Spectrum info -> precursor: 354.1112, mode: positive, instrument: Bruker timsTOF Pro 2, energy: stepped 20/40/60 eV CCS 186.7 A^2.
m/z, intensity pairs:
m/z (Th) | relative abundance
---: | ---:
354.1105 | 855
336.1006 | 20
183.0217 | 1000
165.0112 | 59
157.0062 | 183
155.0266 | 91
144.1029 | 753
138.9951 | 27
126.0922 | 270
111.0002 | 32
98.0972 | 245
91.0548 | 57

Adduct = [M+H]+
Precursor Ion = C17H21ClNO5+
Diagnostic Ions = 91.0548 = benzyl/tropylium
Formula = C17H20ClNO5
Rdbe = 8
Smiles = CC1CCC(C(=O)O)CN1C(=O)Cc1cc(Cl)c2c(c1)OCCO2
Name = 1-[2-(8-chloro-2,3-dihydro-1,4-benzodioxin-6-yl)acetyl]-6-methylpiperidine-3-carboxylic acid
